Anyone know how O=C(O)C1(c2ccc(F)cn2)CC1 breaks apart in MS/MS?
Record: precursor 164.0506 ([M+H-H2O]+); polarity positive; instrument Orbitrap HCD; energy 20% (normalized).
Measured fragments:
m/z;I
109.0447;0.185
116.0496;0.022
135.0478;0.073
136.0556;1.000
164.0506;0.464
